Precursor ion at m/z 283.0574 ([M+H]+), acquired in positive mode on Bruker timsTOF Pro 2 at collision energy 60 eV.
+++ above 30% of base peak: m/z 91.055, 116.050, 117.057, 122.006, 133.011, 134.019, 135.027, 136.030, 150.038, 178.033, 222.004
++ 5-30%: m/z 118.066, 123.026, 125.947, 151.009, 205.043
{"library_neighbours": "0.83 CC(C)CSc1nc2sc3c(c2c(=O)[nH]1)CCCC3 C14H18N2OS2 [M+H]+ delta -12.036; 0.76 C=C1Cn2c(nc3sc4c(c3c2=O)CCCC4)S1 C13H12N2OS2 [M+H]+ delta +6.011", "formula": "C12H14N2O2S2", "fragments": "222.004 C10H8NOS2+, 205.043 C10H9N2OS+", "groups": "alcohol, thioether, thiophene, pyrimidine", "smiles": "O=c1[nH]c(SCCO)nc2sc3c(c12)CCCC3"}
